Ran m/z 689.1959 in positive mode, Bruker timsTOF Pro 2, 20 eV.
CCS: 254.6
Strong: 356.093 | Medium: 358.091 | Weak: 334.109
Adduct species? [2M+Na]+. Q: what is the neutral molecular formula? C17H19NO4S. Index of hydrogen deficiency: 9.
